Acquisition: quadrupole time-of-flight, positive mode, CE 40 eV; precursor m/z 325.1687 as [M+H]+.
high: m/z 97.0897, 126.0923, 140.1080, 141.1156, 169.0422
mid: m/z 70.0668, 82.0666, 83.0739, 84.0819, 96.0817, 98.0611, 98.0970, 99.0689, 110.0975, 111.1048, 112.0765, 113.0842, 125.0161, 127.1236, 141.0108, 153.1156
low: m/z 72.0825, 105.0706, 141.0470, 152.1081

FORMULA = C17H25ClN2O2
SMILES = CNCC1CCCN(C(=O)C(C)Oc2ccc(Cl)cc2C)C1
